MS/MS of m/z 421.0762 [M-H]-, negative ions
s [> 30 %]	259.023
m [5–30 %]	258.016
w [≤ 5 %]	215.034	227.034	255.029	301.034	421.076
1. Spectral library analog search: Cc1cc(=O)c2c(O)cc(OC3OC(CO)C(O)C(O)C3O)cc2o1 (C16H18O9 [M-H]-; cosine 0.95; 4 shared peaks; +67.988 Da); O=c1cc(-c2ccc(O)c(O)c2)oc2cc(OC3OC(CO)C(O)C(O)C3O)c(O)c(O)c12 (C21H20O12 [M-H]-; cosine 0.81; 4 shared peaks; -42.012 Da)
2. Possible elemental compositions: C16H15F5N4O2S (-0.3 ppm), C19H18O11 (-3.4 ppm), C15H22N2O8S2 (+4.1 ppm); 139 CHNOPSFCl formulas within 5 ppm
3. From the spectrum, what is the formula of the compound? C19H18O11
4. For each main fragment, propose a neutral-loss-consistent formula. 259.023 C13H7O6-, 258.016 C13H6O6-, 215.034 C12H7O4-
5. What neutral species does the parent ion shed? C6H10O5 (an anhydrohexose) to 259.023
6. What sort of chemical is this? 1-benzopyrans
7. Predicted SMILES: O=c1c2c(O)cc(OC3OC(CO)C(O)C(O)C3O)cc2oc2c(O)ccc(O)c12
8. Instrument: Orbitrap ID-X
9. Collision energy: NCE 45
